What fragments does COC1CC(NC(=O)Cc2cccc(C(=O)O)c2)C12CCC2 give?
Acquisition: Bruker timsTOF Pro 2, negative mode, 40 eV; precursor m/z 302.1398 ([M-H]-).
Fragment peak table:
mzs = [91.0556, 108.0804, 117.0350, 135.0454, 135.0515, 198.0923]
intensities = [95, 3, 100, 48, 7, 11]
annotation = ["C7H7-", "C7H10N-", "C8H5O-", "C8H7O2-", "", "C13H12NO-"]
